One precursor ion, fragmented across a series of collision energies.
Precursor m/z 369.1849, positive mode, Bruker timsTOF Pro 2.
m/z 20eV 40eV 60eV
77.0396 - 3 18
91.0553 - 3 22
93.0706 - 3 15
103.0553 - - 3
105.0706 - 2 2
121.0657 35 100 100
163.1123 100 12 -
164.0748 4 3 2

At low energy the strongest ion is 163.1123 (C11H15O+), but at high energy 121.0657 (C8H9O+) outgrows it.
{"adduct": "[M+H]+", "fragments": "163.1123 C11H15O+; 121.0657 C8H9O+; 93.0706 C7H9+; 91.0553 C7H7+; 77.0396 C6H5+", "formula": "C18H28N2O4S", "smiles": "Cc1ccc(CNC(=O)NC2CCC(C)S(=O)(=O)C2)c(OC(C)C)c1"}
